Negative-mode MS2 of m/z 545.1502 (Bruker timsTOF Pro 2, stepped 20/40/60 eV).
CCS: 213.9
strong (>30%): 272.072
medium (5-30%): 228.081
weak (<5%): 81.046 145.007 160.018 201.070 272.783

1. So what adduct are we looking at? [2M-H]-
2. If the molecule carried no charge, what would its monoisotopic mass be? 273.0783
3. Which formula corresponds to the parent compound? C10H15N3O4S
4. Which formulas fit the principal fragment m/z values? 228.081 C9H14N3O2S-, 201.070 C8H13N2O2S-, 145.007 C4H5N2O2S-, 81.046 C4H5N2-
5. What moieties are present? carboxylic acid; sulfonamide; piperidine; pyrazole
6. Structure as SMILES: Cn1cc(S(=O)(=O)N2CCC(C(=O)O)CC2)cn1
